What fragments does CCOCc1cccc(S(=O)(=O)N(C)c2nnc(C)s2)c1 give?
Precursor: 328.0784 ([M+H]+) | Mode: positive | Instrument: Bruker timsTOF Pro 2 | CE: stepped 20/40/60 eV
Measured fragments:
big peaks, > 30 %: 89.0392 [C7H5+] 282.0376 [C11H12N3O2S2+] 328.0793 [C13H18N3O3S2+]
mid-size peaks, 5–30 %: 77.0395 [C6H5+] 91.0547 [C7H7+] 115.0548 [C9H7+] 116.0546 128.0283 [C4H6N3S+] 129.0381 [C6H9OS+] 189.0493 218.0754 234.0704
